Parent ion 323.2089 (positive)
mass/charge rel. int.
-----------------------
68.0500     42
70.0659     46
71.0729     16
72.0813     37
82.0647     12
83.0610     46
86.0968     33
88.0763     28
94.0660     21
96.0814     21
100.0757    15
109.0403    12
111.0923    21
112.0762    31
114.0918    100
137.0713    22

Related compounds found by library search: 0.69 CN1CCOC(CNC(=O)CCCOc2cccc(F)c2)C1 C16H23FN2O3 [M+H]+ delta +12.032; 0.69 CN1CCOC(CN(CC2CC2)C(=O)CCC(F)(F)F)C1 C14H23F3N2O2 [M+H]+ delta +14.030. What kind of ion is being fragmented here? [M+H]+. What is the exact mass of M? 322.2005. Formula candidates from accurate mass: C16H26N4O3 (+3.5 ppm), C11H24F2N8O (-7.7 ppm), C16H29ClF2N2 (+9.0 ppm), C13H28ClFN6 (-9.9 ppm); 18 CHNOPSFCl formulas within 10 ppm. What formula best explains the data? C16H26N4O3. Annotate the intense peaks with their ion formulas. 114.0918 C6H12NO+; 83.0610 C4H7N2+; 70.0659 C4H8N+. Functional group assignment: amide, tertiary amine, morpholine. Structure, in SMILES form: C1CCC(c2noc(CCC(=O)NCC3CN(C)CCO3)n2)C1. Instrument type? Bruker timsTOF Pro 2. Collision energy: 60 eV. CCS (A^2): 176.8.
